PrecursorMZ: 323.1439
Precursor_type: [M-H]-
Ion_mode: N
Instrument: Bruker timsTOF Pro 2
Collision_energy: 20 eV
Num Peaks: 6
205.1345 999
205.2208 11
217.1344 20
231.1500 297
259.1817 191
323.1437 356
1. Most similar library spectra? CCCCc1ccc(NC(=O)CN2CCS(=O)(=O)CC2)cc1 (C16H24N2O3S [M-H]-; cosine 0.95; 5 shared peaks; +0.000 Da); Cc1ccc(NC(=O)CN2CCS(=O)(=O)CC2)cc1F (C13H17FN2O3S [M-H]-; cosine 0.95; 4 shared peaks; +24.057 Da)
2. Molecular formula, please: C16H24N2O3S
3. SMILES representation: Cc1cccc(C(C)C)c1NC(=O)CN1CCS(=O)(=O)CC1
4. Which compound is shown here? 2-(1,1-dioxo-1lambda6-thiomorpholin-4-yl)-N-[2-methyl-6-(propan-2-yl)phenyl]acetamide
